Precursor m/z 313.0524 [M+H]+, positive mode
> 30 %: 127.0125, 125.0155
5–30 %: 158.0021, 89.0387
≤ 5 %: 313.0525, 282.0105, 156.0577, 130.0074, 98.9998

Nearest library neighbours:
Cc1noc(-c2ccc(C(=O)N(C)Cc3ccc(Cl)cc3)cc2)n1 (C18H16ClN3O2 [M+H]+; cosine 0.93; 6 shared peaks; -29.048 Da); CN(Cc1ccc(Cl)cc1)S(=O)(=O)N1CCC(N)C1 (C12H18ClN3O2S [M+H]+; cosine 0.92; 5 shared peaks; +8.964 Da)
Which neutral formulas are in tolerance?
C12H13ClN4O2S (+1.1 ppm), C8H3F3N10O (+2.5 ppm), C9H14ClFN4O3S (-2.5 ppm), C8H11F3N6S2 (+4.0 ppm), C11H18Cl2N2O2S (-4.7 ppm); 86 CHNOPSFCl formulas within 10 ppm
MolecularFormula:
C12H13ClN4O2S
Any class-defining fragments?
125.0155 = chlorobenzyl
Putative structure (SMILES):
CN(Cc1ccc(Cl)cc1)C(=O)CSc1n[nH]c(=O)[nH]1
Which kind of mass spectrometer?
Bruker timsTOF Pro 2
Collision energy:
20/40/60 eV combined
CCS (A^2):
172.9
